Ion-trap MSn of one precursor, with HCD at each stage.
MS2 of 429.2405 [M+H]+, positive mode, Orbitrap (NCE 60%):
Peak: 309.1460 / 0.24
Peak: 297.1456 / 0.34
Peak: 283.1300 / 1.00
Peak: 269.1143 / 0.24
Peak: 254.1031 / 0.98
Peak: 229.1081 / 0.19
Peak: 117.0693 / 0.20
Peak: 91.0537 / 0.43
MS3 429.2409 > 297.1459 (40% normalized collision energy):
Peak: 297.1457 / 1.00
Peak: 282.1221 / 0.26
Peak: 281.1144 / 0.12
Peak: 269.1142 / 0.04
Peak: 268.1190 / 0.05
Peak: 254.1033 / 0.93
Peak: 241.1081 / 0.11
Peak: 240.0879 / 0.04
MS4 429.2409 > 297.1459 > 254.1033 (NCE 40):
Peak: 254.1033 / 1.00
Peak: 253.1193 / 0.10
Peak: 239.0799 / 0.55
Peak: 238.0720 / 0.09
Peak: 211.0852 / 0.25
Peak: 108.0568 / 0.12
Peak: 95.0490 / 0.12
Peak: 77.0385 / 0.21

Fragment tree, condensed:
C25H29N6O+ -(C10H12)-> C15H17N6O+ -(C2H5N)-> C13H12N5O+
formula	C25H28N6O
smiles	COc1ccc(Nc2nc(N3CCC(Cc4ccccc4)CC3)nc3c2cnn3C)cc1
name	6-(4-benzylpiperidin-1-yl)-N-(4-methoxyphenyl)-1-methyl-1H-pyrazolo[3,4-d]pyrimidin-4-amine
